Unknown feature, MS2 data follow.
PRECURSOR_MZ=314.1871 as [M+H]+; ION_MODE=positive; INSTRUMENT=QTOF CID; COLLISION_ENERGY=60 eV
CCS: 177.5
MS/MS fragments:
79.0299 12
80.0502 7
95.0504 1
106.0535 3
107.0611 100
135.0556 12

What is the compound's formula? C18H23N3O2
Which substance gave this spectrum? 1-[4-methyl-2-(5-methylfuran-2-yl)piperidin-1-yl]-3-(pyrazin-2-yl)propan-1-one
SMILES: Cc1ccc(C2CC(C)CCN2C(=O)CCc2cnccn2)o1
